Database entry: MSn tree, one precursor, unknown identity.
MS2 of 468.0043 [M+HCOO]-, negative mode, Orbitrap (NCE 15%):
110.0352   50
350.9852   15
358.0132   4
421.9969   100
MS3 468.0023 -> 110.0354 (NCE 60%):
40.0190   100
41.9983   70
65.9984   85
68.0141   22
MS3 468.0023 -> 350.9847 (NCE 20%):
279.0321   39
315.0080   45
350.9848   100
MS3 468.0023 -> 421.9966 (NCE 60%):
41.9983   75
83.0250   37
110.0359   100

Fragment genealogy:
C18H13Cl3N5O4- -(C14H9Cl3N2O3)-> C4H4N3O-
C18H13Cl3N5O4- -(CH8ClNO3)-> C17H5Cl2N4O-
C18H13Cl3N5O4- -(CH2O2)-> C17H11Cl3N5O2-
{"formula": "C17H12Cl3N5O2", "class": "Benzophenones", "smiles": "NC(=O)c1nnn(Cc2cc(Cl)c(C(=O)c3ccc(Cl)cc3)c(Cl)c2)c1N", "name": "Carboxyamidotriazole"}
